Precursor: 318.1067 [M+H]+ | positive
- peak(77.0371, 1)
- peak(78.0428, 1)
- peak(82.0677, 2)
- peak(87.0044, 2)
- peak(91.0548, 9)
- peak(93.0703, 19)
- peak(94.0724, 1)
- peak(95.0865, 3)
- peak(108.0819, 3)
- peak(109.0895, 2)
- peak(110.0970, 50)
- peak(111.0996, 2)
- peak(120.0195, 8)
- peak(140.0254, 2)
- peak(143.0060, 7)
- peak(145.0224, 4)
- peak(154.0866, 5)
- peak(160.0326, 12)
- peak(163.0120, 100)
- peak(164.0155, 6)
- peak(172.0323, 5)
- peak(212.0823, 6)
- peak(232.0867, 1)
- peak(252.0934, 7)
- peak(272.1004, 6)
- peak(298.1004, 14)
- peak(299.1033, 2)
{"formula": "C13H14F3N3O3", "groups": "carboxylic acid, amide, pyrrolidine, pyrazole, trifluoromethyl", "smiles": "O=C(c1[nH]ncc1C(F)(F)F)N1CCC2(C(=O)O)CCCC12", "instrument": "Bruker timsTOF Pro 2", "collision_energy": "40 eV", "ccs": "162.8"}
